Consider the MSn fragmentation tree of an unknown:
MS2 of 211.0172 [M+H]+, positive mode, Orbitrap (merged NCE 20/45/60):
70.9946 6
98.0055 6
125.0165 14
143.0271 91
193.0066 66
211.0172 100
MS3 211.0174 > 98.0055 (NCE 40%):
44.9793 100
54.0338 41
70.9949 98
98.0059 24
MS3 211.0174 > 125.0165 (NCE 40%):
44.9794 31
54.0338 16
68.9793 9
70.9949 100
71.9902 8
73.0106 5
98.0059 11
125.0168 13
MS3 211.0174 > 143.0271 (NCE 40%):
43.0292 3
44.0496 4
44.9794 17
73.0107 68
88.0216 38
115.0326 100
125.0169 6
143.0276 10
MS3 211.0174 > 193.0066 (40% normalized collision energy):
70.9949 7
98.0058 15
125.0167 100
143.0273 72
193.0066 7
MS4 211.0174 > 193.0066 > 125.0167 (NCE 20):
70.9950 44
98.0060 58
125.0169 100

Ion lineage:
C8H7N2O3S+ -(C3H2O3)-> C5H5N2S+
C8H7N2O3S+ -(H2O)-> C8H5N2O2S+ -(C3O2)-> C5H5N2S+
Formula	C8H6N2O3S
Smiles	Cc1csc2ncc(C(=O)O)c(=O)n12
